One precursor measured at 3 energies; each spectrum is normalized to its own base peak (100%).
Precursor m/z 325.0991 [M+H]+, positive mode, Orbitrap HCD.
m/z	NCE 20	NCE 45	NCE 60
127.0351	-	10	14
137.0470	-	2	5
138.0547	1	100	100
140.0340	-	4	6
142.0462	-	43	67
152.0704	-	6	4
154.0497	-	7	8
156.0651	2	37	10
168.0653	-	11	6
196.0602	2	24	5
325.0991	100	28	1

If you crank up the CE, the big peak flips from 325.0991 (C15H15F2N2O4+) to 138.0547 (C7H8NO2+).
Question: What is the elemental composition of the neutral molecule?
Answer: C15H14F2N2O4
Question: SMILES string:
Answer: COc1cn(CC(=O)Nc2ccc(F)cc2F)c(CO)cc1=O
